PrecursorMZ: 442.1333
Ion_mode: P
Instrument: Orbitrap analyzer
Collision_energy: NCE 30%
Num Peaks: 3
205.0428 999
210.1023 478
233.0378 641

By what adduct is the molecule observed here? [M+H]+
Composition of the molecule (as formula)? C24H19N5O2S
Precursor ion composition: C24H20N5O2S+
Total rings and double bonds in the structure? 18
Translate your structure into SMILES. c1ccc2nc(-c3ccccc3NC(=O)C(C)n3nc(-c4cccs4)ccc3=O)cn2c1
